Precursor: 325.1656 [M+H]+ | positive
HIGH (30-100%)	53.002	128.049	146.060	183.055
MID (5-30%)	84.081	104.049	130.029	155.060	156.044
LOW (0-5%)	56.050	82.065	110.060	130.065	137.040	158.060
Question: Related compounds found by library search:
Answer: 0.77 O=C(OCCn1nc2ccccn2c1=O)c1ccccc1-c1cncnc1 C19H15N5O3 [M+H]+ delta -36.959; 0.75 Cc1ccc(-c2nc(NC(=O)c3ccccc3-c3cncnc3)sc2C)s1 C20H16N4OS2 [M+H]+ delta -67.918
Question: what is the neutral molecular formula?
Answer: C18H20N4O2
Question: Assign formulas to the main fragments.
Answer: 183.055 C11H7N2O+, 155.060 C10H7N2+, 53.002 C3HO+
Question: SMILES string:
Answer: CNC(=O)C1CCCN(C(=O)c2cncnc2-c2ccccc2)C1
Question: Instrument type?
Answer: Orbitrap ID-X
Question: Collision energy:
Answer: 60% (normalized)
